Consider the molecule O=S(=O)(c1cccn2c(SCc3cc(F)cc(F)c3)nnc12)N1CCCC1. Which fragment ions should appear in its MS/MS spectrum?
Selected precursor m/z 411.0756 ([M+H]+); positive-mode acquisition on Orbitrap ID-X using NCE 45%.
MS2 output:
S (>30%): 70.0649 284.0397 294.0508
M (5-30%): 127.0352 151.0197 167.0148
W (<5%): 214.9818 411.0755
